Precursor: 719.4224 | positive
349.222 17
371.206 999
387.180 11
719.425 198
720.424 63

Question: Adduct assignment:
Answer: [2M+Na]+
Question: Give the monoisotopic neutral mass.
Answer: 348.2161
Question: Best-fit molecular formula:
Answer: C18H28N4O3
Question: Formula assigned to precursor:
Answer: C36H56N8NaO6+
Question: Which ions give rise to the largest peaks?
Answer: 371.206 C18H28N4NaO3+
Question: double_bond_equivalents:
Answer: 7
Question: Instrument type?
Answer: Bruker timsTOF Pro 2
Question: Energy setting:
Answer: 20 eV
Question: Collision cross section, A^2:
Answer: 274.3
